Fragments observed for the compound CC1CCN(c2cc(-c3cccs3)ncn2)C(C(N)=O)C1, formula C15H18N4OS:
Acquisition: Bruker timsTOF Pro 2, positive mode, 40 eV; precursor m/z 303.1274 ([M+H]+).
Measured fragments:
258.1064, 100 [C14H16N3S+]; 303.1280, 93 [C15H19N4OS+]; 259.1136, 81 [C14H17N3S+]; 244.0905, 48 [C13H14N3S+]; 216.0595, 47 [C11H10N3S+]; 204.0602, 45 [C10H10N3S+]; 217.0668, 43; 191.0521, 43
162.0253, 37 [C8H6N2S+]; 230.0748, 31 [C12H12N3S+]; 203.0566, 23; 202.0442, 19 [C10H8N3S+]; 177.0378, 18; 178.0438, 17 [C8H8N3S+]; 231.0807, 16
